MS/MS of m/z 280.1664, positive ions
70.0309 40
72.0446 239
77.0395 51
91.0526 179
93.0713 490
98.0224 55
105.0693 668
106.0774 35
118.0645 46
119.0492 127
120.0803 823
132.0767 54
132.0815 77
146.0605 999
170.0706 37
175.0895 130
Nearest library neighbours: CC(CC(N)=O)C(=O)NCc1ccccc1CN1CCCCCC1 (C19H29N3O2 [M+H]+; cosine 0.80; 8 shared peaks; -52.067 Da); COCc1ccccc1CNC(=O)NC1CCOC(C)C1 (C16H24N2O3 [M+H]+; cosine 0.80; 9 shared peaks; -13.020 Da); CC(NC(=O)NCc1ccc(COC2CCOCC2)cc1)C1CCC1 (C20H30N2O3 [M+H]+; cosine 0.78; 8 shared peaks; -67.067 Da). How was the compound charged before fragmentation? [M+H]+. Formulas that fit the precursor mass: C14H21N3O3 (+3.0 ppm), C14H24ClF2N (+9.3 ppm), C9H19F2N7O (-10.0 ppm); 12 CHNOPSFCl formulas within 10 ppm. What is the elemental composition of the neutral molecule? C14H21N3O3. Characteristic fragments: 77.0395 = phenyl. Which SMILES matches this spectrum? CCOCc1ccccc1CNC(=O)NCCC(N)=O. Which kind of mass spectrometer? Bruker timsTOF Pro 2. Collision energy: 40 eV. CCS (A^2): 161.9.
